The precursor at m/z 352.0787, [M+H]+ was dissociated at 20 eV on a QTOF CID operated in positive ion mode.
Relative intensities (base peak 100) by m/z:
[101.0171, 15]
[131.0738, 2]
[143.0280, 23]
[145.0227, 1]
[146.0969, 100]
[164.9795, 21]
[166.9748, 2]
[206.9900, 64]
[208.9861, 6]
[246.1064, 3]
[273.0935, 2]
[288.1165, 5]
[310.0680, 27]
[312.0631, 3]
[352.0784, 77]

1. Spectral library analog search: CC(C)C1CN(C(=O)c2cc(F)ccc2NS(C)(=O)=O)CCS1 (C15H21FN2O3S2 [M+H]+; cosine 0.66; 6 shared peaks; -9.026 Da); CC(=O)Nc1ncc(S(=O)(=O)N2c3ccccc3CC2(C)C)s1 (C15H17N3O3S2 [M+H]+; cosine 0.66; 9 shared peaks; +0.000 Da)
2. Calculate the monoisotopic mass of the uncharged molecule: 351.0711
3. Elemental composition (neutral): C15H17N3O3S2
4. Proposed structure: CC(=O)Nc1ncc(S(=O)(=O)N2CCc3cc(C)c(C)cc32)s1
